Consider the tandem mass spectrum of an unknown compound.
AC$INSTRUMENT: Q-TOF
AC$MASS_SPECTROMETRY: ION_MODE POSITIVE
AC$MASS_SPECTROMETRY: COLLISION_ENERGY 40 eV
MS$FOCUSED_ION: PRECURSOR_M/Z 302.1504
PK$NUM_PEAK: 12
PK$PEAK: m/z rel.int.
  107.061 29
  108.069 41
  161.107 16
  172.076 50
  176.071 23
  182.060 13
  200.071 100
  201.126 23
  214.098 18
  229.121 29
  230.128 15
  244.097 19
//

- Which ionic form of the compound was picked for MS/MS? [M+H]+
- Which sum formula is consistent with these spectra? C16H19N3O3
- Structure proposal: Cc1cc(NC(=O)c2cc(C)nc(C)n2)cc(OCCO)c1
